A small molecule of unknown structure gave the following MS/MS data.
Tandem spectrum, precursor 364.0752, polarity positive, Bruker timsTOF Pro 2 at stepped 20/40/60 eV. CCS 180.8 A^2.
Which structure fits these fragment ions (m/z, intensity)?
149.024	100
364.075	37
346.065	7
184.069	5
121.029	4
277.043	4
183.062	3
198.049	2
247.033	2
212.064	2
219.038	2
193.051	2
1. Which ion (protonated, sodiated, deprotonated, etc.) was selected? [M+H]+
2. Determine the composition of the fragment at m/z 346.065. C18H14ClFNO3+
3. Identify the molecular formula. C18H15ClFNO4
4. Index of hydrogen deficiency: 11
5. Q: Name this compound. 4-(1,3-dioxaindane-4-carbonyl)-2-(3-chloro-4-fluorophenyl)morpholine
6. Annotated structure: O=C(c1cccc2c1OCO2)N1CCOC(c2ccc(F)c(Cl)c2)C1
